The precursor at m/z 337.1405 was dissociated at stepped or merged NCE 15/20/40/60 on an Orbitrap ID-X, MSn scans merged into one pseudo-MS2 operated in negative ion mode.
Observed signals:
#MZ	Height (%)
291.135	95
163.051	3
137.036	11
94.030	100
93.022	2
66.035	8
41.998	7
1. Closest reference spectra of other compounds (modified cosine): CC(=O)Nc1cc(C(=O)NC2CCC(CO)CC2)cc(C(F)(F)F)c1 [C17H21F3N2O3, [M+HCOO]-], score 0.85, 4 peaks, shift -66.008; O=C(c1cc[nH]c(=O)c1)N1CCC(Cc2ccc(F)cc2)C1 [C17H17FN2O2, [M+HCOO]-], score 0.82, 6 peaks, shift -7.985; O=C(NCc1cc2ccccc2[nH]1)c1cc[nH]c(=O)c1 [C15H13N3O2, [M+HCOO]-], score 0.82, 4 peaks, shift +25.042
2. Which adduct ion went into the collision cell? [M+HCOO]-
3. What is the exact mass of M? 292.1423
4. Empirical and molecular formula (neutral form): C15H20N2O4
5. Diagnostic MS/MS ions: 41.998 = cyanate
6. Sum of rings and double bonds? 7
7. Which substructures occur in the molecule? amide, pyridine
8. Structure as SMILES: O=C(NC1CCOC2(CCOCC2)C1)c1cncc(O)c1
